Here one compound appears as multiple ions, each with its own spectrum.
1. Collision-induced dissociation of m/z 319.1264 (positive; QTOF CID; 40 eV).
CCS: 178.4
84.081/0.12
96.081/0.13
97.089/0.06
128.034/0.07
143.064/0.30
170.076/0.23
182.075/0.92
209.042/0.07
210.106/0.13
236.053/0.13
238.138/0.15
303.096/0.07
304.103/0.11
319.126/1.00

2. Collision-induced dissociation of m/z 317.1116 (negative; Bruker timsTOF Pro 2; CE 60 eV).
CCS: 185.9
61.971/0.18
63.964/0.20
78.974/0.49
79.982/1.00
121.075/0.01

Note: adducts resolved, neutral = 318.1191 from 319.1264 as [M+H]+; 318.1189 from 317.1116 as [M-H]-.
{"formula": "C12H22N4O2S2", "fragments": "from the [M+H]+ precursor, 238.138 C12H20N3S+, 210.106 C10H16N3S+, 182.075 C8H12N3S+, 170.076 C7H12N3S+, 143.064 C6H11N2S+", "smiles": "CC(C)(C)c1nsc(N2CCC(CS(N)(=O)=O)CC2)n1", "name": "[1-(3-tert-butyl-1,2,4-thiadiazol-5-yl)piperidin-4-yl]methanesulfonamide"}
